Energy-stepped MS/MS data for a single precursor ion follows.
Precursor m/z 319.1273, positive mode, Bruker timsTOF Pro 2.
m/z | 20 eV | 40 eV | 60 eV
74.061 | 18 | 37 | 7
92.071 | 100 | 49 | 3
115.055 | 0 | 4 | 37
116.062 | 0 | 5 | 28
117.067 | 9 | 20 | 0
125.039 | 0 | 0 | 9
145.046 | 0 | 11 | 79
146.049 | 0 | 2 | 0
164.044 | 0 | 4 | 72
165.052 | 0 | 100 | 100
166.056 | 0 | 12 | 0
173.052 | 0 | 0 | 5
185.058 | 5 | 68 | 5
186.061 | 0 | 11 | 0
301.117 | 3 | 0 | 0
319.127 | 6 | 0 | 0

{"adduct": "[M+H]+", "fragments": "185.058 C10H8F3+; 117.067 C4H9N2O2+; 116.062 C9H8+; 92.071 C3H10NO2+; 74.061 C3H8NO+", "formula": "C14H17F3N2O3", "smiles": "O=C(NC(CO)CO)NC1(C(F)(F)F)CCc2ccccc21"}
